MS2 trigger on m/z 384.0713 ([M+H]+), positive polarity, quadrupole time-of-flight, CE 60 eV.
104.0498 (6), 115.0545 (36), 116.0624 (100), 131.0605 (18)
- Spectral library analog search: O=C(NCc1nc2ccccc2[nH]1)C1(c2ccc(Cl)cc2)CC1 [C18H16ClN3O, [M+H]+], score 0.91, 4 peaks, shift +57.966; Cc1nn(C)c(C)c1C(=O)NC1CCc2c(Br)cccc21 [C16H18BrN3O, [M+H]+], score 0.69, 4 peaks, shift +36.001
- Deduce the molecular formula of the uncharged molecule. C19H18BrN3O
- Peak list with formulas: 131.0605 C8H7N2+, 116.0624 C9H8+, 115.0545 C9H7+
- Top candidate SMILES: CN(Cc1nc2ccccc2[nH]1)C(=O)C1(c2ccc(Br)cc2)CC1
